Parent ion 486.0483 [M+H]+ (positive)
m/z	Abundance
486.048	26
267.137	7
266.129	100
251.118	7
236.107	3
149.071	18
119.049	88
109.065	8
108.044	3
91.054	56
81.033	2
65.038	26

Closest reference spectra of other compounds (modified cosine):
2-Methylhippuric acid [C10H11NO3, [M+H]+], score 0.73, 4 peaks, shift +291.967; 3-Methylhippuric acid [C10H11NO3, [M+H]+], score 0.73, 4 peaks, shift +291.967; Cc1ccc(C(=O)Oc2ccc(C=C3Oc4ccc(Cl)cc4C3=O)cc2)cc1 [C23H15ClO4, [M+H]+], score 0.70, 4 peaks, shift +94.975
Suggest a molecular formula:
C22H20BrN3O3S
Main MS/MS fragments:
266.129 C16H16N3O+; 251.118 C16H15N2O+; 119.049 C8H7O+; 91.054 C7H7+
Proposed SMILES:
CC(=NNS(=O)(=O)c1ccc(Br)cc1)c1ccc(NC(=O)c2ccccc2C)cc1
Instrument:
Orbitrap ID-X, MSn scans merged into one pseudo-MS2
Collision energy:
NCE 20/30/40/60 merged
